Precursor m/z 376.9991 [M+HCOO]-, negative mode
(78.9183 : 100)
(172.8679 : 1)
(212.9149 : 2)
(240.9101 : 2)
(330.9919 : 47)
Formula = C11H13BrN2O5
Fragments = 330.9919 C11H12BrN2O5-, 78.9183 Br-
Neutral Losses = CH2O2 (formic acid from the adduct) to 330.9919
Diagnostic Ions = 78.9183 = bromide
Name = Brivudine
Smiles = O=c1[nH]c(=O)n(C2CC(O)C(CO)O2)cc1C=CBr
Instrument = Orbitrap ID-X
Collision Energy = NCE 20
